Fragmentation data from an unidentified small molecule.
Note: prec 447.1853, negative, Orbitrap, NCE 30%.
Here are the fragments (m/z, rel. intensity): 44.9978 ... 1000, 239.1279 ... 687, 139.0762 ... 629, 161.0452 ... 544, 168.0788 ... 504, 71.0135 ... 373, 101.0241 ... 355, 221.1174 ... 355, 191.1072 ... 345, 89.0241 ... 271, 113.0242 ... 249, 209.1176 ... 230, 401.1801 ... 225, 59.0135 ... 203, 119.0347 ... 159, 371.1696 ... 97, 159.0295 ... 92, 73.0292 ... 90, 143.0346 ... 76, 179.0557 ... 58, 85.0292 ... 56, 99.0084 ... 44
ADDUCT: [M+HCOO]-
NEUTRAL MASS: 402.1890
PRECURSOR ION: C20H31O11-
FRAGMENTS: 239.1279 C13H19O4-, 139.0762 C8H11O2-, 44.9978 CHO2-
DIAGNOSTIC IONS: 113.0242 = hexuronic-acid or hexose ring fragment
FORMULA: C19H30O9
GROUPS: ketone; alcohol; glycoside
NAME: Spionoside B
SMILES: CC(C=CC1(O)C2(C)COC1(C)CC(=O)C2)OC1OC(CO)C(O)C(O)C1O
REPORTED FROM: Capparis spinosa, Capparis flavicans
